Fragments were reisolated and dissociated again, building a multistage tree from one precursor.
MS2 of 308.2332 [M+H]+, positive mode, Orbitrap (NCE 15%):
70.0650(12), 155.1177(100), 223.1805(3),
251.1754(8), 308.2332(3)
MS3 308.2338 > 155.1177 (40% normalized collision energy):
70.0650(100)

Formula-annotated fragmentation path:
C17H30N3O2+ -(C9H15NO)-> C8H15N2O+
1. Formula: C17H29N3O2
2. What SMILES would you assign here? CC(NC(=O)N1CCCC1C(=O)NC1CC1)C1CCCCC1
